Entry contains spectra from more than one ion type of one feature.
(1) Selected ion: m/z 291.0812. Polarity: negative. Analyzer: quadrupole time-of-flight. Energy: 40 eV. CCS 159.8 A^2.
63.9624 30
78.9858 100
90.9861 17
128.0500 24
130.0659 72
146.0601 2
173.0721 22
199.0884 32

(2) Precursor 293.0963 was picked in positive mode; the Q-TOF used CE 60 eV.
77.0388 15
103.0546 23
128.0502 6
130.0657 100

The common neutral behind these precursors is 292.0885 from 291.0812 as [M-H]-; 292.0890 from 293.0963 as [M+H]+.
Proposed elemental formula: C14H16N2O3S
Major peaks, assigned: from the [M+H]+ precursor, 130.0657 C9H8N+; 128.0502 C9H6N+; 77.0388 C6H5+
Structure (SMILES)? O=C(Cc1c[nH]c2ccccc12)N1CCS(=O)(=O)CC1
